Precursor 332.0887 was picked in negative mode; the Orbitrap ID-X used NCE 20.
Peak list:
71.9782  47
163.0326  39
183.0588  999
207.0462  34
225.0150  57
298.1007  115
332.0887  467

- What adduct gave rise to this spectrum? [M-H]-
- Neutral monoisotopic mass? 333.0970
- Write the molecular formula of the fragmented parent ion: C16H18N3OS2-
- Major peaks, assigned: 225.0150 C9H9N2OS2-; 207.0462 C9H9N3OS-; 183.0588 C8H11N2OS-; 163.0326 C8H7N2S-; 71.9782 CN2S-
- The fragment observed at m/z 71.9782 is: CN2S-
- Neutral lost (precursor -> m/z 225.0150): C7H9N
- Which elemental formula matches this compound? C16H19N3OS2
- Index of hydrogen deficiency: 9
- What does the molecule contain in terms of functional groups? amide; benzene ring; thiophene
- Give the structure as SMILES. CCc1c(C(=O)NNC(=S)NCc2ccccc2)csc1C
